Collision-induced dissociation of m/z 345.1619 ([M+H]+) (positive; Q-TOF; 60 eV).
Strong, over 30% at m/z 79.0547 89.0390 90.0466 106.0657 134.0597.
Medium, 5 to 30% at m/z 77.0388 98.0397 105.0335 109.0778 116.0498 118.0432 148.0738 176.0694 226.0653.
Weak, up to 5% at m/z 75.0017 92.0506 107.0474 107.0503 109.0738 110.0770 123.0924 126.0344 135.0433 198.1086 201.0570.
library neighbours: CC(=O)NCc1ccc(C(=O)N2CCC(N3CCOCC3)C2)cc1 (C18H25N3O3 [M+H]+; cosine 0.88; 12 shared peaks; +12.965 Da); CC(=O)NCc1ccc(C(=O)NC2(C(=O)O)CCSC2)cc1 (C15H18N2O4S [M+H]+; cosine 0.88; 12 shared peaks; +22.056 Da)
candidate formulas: C17H26FO4P (-1.9 ppm), C10H23F2N6O3P (+2.6 ppm), C19H21FN2O3 (+2.9 ppm), C22H20N2O2 (+6.2 ppm), C16H22F6O (-8.3 ppm); 62 CHNOPSFCl formulas within 10 ppm
formula: C19H21FN2O3
smiles: CC(=O)NCc1ccc(C(=O)Nc2cc(F)ccc2OC(C)C)cc1
name: 4-(acetamidomethyl)-N-[5-fluoro-2-(propan-2-yloxy)phenyl]benzamide
